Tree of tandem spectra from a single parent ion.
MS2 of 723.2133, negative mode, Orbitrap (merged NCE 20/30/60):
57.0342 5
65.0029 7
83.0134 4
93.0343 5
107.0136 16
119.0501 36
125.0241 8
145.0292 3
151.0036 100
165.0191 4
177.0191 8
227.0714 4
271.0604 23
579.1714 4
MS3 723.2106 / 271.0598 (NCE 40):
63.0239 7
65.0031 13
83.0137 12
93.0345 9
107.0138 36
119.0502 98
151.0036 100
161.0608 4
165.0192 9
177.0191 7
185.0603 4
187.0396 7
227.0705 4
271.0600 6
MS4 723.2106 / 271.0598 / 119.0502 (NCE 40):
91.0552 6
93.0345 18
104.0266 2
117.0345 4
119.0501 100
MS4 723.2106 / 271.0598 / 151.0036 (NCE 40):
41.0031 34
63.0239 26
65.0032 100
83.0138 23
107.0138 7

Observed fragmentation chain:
C33H39O18-, minus C18H28O13 gives C15H11O5-, minus C7H4O4 gives C8H7O-
C33H39O18-, minus C18H28O13 gives C15H11O5-, minus C8H8O gives C7H3O4-
Adduct: [M-H]-
Assigned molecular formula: C33H40O18
What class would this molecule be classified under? Phenylpropanoids and polyketides > Flavonoids > Flavonoid glycosides
NPClassifier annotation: Shikimates and Phenylpropanoids; Flavonoids; Flavanones
Name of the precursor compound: Melitidin
Resolved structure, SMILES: CC1OC(OC2C(Oc3cc(O)c4c(c3)OC(c3ccc(O)cc3)CC4=O)OC(COC(=O)CC(C)(O)CC(=O)O)C(O)C2O)C(O)C(O)C1O
Organisms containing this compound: Citrus reticulata, Citrus deliciosa
